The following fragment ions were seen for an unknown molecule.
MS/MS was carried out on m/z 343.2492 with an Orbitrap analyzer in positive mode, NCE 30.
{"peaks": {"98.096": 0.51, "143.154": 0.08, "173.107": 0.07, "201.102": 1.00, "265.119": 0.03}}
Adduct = [M+H]+
Formula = C20H30N4O
Smiles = CN(C)CC1CCN(C(=O)C(C)(C)Cc2nc3ccccc3[nH]2)CC1
